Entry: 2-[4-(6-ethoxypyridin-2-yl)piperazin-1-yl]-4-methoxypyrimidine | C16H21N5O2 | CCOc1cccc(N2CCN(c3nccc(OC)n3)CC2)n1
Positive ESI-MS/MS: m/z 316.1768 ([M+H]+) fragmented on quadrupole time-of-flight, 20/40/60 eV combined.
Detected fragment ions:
strong [above 30% of base peak]:
137.071 [C7H9N2O+] 152.083 [C7H10N3O+] 316.177 [C16H22N5O2+]
medium [5-30%]:
83.061 [C4H7N2+] 94.029 [C5H4NO+] 95.061 [C5H7N2+] 109.041 [C5H5N2O+] 163.086 [C9H11N2O+] 165.103 [C9H13N2O+] 178.098 [C9H12N3O+]
weak [below 5%]:
78.034 [C5H4N+] 93.046 [C5H5N2+] 96.045 [C5H6NO+] 109.070 119.061 [C7H7N2+] 124.088 [C6H10N3+] 135.053 191.119 [C11H15N2O+] 288.146 [C14H18N5O2+]
